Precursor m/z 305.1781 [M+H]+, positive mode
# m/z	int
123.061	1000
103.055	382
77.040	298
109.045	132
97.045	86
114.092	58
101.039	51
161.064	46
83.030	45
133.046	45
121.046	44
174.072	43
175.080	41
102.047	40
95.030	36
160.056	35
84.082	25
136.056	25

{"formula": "C16H21FN4O", "precursor_ion": "C16H22FN4O+", "groups": "alcohol; tertiary amine; benzene ring; pyrrolidine; aryl fluoride", "name": "[1-({1-[(4-fluoro-2-methylphenyl)methyl]-1H-1,2,3-triazol-4-yl}methyl)pyrrolidin-2-yl]methanol", "smiles": "Cc1cc(F)ccc1Cn1cc(CN2CCCC2CO)nn1", "instrument": "Bruker timsTOF Pro 2", "collision_energy": "60 eV", "ccs": "176.6"}
